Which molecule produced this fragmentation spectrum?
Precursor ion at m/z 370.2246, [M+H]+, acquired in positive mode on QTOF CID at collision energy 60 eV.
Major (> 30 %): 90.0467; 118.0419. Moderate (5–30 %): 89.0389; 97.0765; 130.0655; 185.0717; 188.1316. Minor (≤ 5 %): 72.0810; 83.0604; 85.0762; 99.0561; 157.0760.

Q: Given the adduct [M+H]+, what is the neutral mass? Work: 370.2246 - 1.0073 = 369.2173 Da.
Of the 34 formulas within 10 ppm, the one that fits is C20H27N5O2 (+2.3 ppm, RDBE 10).
The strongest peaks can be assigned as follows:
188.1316 C12H16N2+, loss of C8H12N3O2
185.0717 C11H9N2O+, loss of C9H19N3O
97.0765 C5H9N2+, loss of C15H19N3O2
90.0467 C7H6+, loss of C13H22N5O2
89.0389 C7H5+, loss of C13H23N5O2
Give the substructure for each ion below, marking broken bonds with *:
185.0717 *C(=O)c1ccc(Cn2ccnc2)cc1
97.0765 *CN1CCN(*)CC1
90.0467 *Cc1ccc(*)cc1
89.0389 *Cc1ccc(*)cc1
So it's CC(C)NC(=O)CN1CCN(C(=O)c2ccc(Cn3ccnc3)cc2)CC1, which fits C20H27N5O2.
